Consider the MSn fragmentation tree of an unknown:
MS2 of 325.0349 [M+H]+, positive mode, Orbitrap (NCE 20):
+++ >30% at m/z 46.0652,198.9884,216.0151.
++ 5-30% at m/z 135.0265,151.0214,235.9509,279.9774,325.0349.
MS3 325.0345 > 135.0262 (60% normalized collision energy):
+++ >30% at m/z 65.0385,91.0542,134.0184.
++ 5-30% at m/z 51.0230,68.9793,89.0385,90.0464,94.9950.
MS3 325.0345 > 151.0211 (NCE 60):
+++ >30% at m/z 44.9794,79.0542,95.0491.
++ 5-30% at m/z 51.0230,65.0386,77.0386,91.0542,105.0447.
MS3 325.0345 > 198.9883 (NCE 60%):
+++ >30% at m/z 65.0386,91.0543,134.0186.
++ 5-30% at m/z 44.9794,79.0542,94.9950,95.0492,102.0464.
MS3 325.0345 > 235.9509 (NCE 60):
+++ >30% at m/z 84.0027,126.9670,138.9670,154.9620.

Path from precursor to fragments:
C10H17N2O4S3+ -(C2H10N2O4S2)-> C8H7S+
C10H17N2O4S3+ -(C2H10N2O2S)-> C8H7O2S2+
C10H17N2O4S3+ -(C4H11NO)-> C6H6NO3S3+
What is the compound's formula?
C10H16N2O4S3
Identify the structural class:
Organoheterocyclic compounds > Thiophenes > 2,3,5-trisubstituted thiophenes
What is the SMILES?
CCNC1CC(C)S(=O)(=O)c2sc(S(N)(=O)=O)cc21
Chemical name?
dorzolamide
